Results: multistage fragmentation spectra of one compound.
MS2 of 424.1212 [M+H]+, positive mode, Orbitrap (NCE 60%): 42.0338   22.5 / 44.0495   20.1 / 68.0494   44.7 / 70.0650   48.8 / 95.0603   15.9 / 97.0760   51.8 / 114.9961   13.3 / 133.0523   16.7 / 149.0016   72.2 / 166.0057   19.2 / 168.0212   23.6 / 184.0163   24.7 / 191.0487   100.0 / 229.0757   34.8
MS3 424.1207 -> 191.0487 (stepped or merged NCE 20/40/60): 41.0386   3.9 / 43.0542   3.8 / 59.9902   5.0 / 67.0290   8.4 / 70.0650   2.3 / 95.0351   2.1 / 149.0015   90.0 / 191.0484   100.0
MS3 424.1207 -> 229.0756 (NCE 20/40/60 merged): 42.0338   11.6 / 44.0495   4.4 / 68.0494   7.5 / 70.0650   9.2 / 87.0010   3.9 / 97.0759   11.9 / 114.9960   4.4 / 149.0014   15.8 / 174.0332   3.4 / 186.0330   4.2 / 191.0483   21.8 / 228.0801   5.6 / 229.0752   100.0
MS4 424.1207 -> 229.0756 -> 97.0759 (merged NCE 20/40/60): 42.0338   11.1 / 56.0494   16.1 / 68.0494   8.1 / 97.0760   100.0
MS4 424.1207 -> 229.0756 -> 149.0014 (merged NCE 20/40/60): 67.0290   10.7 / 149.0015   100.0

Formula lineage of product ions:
C18H23ClN5O3S+ -(C10H10ClNO)-> C8H13N4O2S+ -(C3H4N2O2S)-> C5H9N2+
Q: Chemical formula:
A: C18H22ClN5O3S
Q: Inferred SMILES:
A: CC(C)n1cnc(S(=O)(=O)N(C)C2CN(Cc3noc4ccc(Cl)cc34)C2)c1
